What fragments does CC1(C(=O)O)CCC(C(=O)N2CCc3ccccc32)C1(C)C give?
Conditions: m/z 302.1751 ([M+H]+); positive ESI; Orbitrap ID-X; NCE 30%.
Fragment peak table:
peaks <- data.frame(mass = c(146.0600, 148.0754, 256.1694, 284.1644, 302.1750),
  intensity = c(39, 3, 100, 74, 3),
  ion = c("C9H8NO+", "C9H10NO+", "C17H22NO+", "C18H22NO2+", "C18H24NO3+"))
